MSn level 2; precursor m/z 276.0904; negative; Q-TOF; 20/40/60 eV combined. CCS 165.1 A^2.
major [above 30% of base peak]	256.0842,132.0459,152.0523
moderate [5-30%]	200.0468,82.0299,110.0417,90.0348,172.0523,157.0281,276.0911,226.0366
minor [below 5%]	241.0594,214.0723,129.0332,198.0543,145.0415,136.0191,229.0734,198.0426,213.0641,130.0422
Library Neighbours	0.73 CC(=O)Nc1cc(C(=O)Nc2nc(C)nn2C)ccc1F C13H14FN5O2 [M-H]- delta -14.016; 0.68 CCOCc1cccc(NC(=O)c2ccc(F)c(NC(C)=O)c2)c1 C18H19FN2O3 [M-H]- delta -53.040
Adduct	[M-H]-
Neutral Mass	277.0975
Candidate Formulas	C12H12FN5O2 (+0.6 ppm), C9H13F2N5O3 (-3.5 ppm), C13H21Cl2NO (-8.5 ppm), C10H11F4N5 (+9.4 ppm); 26 CHNOPSFCl formulas within 10 ppm
Formula	C12H12FN5O2
Fragments	256.0842 C12H10N5O2-, 152.0523 C8H7FNO-, 132.0459 C8H6NO-
Smiles	CC(=O)Nc1ccc(F)c(C(=O)Nc2ncnn2C)c1
